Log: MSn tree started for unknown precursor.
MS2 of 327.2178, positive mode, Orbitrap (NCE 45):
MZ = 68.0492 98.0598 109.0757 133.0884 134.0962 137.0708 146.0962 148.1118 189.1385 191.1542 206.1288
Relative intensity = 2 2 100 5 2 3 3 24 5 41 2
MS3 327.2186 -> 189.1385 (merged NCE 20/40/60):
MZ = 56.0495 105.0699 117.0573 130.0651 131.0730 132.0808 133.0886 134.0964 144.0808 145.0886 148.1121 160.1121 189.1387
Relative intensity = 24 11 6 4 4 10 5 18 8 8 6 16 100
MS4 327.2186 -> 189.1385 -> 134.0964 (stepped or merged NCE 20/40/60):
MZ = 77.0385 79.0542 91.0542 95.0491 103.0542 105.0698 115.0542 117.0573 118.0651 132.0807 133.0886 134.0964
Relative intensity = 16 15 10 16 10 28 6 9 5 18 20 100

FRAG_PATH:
C19H27N4O+ -(C7H10N2O)-> C12H17N2+ -(C3H5N)-> C9H12N+
Adduct	[M+H]+
Formula	C19H26N4O
Smiles	c1ccc(C)c(C)c1N1CCN(C(=O)Cc2c(C)n[nH]c2C)CC1
Name	2-(3,5-dimethyl-1H-pyrazol-4-yl)-1-[4-(2,3-dimethylphenyl)piperazin-1-yl]ethan-1-one
